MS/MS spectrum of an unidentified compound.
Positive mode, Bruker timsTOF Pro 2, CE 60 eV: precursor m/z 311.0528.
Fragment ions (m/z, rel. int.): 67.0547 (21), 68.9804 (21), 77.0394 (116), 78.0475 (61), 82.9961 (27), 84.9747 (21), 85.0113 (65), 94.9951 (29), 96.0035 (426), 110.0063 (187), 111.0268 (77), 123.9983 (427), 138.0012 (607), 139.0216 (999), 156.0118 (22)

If [M+H]+ is correct, the neutral compound is 311.0528 - 1.0073 = 310.0455 Da.
Within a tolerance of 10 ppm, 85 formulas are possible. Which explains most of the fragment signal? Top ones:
C13H12ClFN4S 0.0 ppm, 100%
C10H15FN2O4S2 -0.7 ppm, 100%
C8H9F3N6O2S -1.5 ppm, 100%
C13H14N2O3S2 +3.0 ppm, 100%
Equal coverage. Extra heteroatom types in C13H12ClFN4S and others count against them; C13H14N2O3S2 stands (+3.0 ppm, RDBE 8).
So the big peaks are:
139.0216 C7H7OS+, loss of C6H8N2O2S
138.0012 C6H4NOS+, loss of C7H11NO2S
123.9983 C6H4OS+, loss of C7H11N2O2S
111.0268 C6H7S+, loss of C7H8N2O3S
110.0063 C5H4NS+, loss of C8H11NO3S
96.0035 C5H4S+, loss of C8H11N2O3S
85.0113 C4H5S+, loss of C9H10N2O3S
Confirmed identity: 2-{2-[(5-ethylthiophen-2-yl)formamido]ethyl}-1,3-thiazole-4-carboxylic acid, C13H14N2O3S2, CCc1ccc(C(=O)NCCc2nc(C(=O)O)cs2)s1
